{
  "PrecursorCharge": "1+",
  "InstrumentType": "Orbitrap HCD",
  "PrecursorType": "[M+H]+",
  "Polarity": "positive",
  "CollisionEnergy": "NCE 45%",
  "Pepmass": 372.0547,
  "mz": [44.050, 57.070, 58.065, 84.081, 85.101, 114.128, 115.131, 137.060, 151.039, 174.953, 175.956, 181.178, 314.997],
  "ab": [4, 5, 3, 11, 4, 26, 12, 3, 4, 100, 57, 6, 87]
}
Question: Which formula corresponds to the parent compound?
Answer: C15H16Cl3N5
